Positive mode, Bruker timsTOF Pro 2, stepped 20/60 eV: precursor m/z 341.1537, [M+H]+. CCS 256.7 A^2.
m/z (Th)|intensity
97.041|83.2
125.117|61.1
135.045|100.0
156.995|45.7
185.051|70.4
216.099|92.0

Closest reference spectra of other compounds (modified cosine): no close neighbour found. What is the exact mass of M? 340.1457. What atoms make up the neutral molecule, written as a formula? C16H24N2O4S. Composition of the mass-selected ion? C16H25N2O4S+. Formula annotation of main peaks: 156.995 C6H5O3S+, 97.041 C4H5N2O+. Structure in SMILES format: COc1ccccc1C(C)(C)NC(=O)NC1CCCS(=O)(=O)C1.
